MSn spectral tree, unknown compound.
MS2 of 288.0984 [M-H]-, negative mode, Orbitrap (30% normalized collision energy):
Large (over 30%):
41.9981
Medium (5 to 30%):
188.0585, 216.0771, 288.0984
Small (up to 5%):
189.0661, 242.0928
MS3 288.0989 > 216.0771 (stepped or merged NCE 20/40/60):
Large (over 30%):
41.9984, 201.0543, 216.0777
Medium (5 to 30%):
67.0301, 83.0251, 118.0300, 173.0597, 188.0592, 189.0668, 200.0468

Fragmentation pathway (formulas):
C14H14N3O4- -(C3H4O2)-> C11H10N3O2-
1. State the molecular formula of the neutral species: C14H15N3O4
2. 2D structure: COc1cccc(-c2noc(N3CCCC3C(=O)O)n2)c1
